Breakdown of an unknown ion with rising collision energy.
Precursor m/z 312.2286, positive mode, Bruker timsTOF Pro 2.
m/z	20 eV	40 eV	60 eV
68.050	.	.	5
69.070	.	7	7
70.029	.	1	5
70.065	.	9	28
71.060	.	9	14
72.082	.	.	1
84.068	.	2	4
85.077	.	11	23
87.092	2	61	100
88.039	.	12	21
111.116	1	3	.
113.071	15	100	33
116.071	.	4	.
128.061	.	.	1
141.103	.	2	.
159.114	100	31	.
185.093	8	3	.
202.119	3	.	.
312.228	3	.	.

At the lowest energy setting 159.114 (C7H15N2O2+) is the base peak; at the highest, 87.092 (C4H11N2+) is.
1. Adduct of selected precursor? [M+H]+
2. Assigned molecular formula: C16H29N3O3
3. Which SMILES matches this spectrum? CCOC(=O)N1CCN(C(=O)NC2CCC(C)CC2C)CC1
4. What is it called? ethyl 4-[(2,4-dimethylcyclohexyl)carbamoyl]piperazine-1-carboxylate
